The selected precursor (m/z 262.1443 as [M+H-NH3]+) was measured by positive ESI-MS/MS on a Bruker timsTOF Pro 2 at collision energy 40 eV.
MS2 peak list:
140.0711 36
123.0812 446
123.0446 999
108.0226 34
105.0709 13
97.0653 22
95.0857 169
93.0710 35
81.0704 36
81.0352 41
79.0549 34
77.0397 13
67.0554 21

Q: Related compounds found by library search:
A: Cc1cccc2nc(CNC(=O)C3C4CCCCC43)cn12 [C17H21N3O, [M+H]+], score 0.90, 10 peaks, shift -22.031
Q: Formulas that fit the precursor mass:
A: C15H22N2O3 (+1.9 ppm), C13H24F2N2S (+2.7 ppm), C13H27O4P (-4.0 ppm), C9H23N6O2P (+5.6 ppm); 12 CHNOPSFCl formulas within 10 ppm
Q: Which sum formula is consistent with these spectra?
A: C15H22N2O3
Q: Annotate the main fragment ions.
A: 140.0711 C7H10NO2+; 123.0812 C8H11O+; 123.0446 C7H7O2+; 108.0226 C6H4O2+; 95.0857 C7H11+; 93.0710 C7H9+; 81.0704 C6H9+; 81.0352 C5H5O+
Q: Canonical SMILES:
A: c1(CC)occc1C(=O)NC1(CC(N)=O)CCCCC1
